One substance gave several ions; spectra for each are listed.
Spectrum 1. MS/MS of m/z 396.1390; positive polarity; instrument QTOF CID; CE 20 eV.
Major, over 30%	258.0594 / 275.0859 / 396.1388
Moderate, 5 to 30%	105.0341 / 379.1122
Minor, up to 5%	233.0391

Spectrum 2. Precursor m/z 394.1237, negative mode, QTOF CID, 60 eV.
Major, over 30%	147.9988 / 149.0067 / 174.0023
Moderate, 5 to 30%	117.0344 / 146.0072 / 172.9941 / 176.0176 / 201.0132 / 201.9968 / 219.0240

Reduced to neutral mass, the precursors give 395.1317 from 396.1390 as [M+H]+; 395.1310 from 394.1237 as [M-H]-.
Which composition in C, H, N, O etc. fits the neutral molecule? C21H21N3O3S
Which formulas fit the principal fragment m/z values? from the [M+H]+ precursor, 379.1122 C21H19N2O3S+; 275.0859 C14H15N2O2S+; 258.0594 C14H12NO2S+; 105.0341 C7H5O+
Assigned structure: CCCC(NC(=O)c1ccccc1)c1nc(-c2ccc(O)c(C(N)=O)c2)cs1
